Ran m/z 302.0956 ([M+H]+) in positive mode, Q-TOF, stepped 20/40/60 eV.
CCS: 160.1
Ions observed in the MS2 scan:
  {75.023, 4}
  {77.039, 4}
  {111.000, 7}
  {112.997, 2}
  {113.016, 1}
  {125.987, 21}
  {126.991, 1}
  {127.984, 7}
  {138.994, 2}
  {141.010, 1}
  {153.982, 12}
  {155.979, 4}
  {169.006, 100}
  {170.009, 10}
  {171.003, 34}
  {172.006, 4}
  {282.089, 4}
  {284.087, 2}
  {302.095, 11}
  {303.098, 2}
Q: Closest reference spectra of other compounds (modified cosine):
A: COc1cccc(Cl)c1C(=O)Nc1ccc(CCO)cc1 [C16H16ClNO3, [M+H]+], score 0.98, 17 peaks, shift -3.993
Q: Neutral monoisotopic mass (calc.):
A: 301.0881
Q: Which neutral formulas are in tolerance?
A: C14H17ClFNO3 (+0.7 ppm), C12H19ClF3NS (+1.5 ppm), C15H12F5N (-2.2 ppm), C10H10F3N7O (-5.2 ppm), C11H11N9S (+8.3 ppm); 44 CHNOPSFCl formulas within 10 ppm
Q: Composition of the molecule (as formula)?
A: C14H17ClFNO3
Q: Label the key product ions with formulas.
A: 282.089 C14H17ClNO3+; 125.987 C6H3ClO+; 111.000 C6H4Cl+; 77.039 C6H5+; 75.023 C6H3+
Q: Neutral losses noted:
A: FH (hydrogen fluoride) to 282.089
Q: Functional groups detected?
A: amide; alcohol; methoxy; benzene ring; piperidine; aryl chloride
Q: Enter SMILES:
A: COc1cccc(Cl)c1C(=O)N1CCCC(F)(CO)C1
